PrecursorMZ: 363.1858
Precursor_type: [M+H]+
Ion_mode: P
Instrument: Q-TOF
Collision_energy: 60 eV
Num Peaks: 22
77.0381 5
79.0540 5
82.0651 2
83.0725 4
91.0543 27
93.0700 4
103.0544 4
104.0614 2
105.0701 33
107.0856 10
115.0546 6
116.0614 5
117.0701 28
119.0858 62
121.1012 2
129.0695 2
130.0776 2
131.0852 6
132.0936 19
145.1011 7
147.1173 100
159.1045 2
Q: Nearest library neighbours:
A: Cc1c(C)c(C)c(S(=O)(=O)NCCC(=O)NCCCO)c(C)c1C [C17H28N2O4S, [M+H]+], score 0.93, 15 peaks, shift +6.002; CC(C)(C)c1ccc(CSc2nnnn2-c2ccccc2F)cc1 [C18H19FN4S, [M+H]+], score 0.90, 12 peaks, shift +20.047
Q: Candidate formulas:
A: C13H29F2N2O5P (+0.9 ppm), C18H26N4O2S (+2.4 ppm), C21H28FO2P (-7.1 ppm); 59 CHNOPSFCl formulas within 10 ppm
Q: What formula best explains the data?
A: C18H26N4O2S
Q: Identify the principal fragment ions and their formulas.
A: 147.1173 C11H15+; 145.1011 C11H13+; 132.0936 C10H12+; 131.0852 C10H11+; 83.0725 C5H9N+; 77.0381 C6H5+
Q: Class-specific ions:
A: 77.0381 = phenyl
Q: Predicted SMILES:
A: Cc1c(C)c(C)c(S(=O)(=O)N2CCCC(n3cncn3)C2)c(C)c1C
